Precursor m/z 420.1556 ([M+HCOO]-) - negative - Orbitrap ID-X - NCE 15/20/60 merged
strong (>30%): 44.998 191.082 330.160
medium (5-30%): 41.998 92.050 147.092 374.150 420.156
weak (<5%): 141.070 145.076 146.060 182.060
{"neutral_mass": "375.1583", "precursor_ion": "C23H22N3O5-", "fragments": "330.160 C21H20N3O-; 191.082 C10H11N2O2-; 147.092 C9H11N2-; 92.050 C6H6N-; 44.998 CHO2-", "diagnostic_ions": "41.998 = cyanate", "formula": "C22H21N3O3", "rdbe": "14", "groups": "urea, carbamate, benzene ring", "smiles": "O=C(NCc1cccc2ccccc12)NCC1CN(c2ccccc2)C(=O)O1"}
